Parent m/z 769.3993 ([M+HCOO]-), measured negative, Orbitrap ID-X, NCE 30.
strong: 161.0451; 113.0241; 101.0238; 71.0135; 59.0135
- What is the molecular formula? C38H60O13
- Structure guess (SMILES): C1C(O)C(OC2OC(CO)C(O)C(O)C2O)C(C)(C)C2=CCC3C(C)(C(=O)CC4(C)C(C(C)(O)C(=O)CCC(C)(C)OC(C)=O)C(O)CC34C)C12
